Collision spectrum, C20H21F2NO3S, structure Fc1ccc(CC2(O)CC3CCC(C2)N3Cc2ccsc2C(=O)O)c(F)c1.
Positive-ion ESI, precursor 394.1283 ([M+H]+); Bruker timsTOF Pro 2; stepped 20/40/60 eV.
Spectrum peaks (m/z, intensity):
Mass: 85.011,97.011,127.036,138.985,140.017,141.001,254.136,394.129
RA: 12,3,11,3,4,56,5,100
CCS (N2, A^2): 185.2
